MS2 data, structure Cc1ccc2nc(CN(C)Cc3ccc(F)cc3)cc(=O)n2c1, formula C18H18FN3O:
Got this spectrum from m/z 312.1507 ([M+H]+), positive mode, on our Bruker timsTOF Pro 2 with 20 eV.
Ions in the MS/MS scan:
109.0452(0.41) [C7H6F+]
146.0846(0.02)
173.0711(0.03) [C10H9N2O+]
188.0823(0.02) [C10H10N3O+]
202.0974(0.03) [C11H12N3O+]
203.1058(0.36) [C11H13N3O+]
204.0827(0.07)
216.1132(0.03) [C12H14N3O+]
253.1144(0.04)
281.1088(0.51) [C17H14FN2O+]
294.1412(0.05) [C18H17FN3+]
312.1512(1.00) [C18H19FN3O+]
